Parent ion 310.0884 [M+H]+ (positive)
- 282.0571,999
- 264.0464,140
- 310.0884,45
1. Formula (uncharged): C15H13F2NO4
2. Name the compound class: Quinolines and derivatives / Quinolones and derivatives
3. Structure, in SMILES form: CCOC(=O)c1cn2c3c(c(F)c(F)cc3c1=O)OCC2C
4. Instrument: Orbitrap ID-X
5. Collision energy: 30% (normalized)
